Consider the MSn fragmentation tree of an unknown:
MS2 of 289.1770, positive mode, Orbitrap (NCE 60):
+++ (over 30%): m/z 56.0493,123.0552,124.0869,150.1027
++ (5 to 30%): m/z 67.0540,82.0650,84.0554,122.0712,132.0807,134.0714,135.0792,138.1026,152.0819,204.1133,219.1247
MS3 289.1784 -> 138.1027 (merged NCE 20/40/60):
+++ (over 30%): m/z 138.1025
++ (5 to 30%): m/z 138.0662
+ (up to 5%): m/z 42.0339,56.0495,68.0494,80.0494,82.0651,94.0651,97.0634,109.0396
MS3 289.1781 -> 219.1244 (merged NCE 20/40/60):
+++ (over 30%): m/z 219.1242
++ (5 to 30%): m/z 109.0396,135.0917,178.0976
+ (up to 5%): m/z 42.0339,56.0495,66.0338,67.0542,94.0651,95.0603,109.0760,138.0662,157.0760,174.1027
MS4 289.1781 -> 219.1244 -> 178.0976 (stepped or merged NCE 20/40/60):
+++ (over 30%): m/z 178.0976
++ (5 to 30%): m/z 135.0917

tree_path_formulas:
C14H21N6O+ -(C7H9N3O)-> C7H12N3+
1. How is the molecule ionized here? [M+H]+
2. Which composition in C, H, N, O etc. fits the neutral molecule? C14H20N6O
3. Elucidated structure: COc1nc(C)cc(N2CCC(c3nncn3C)CC2)n1
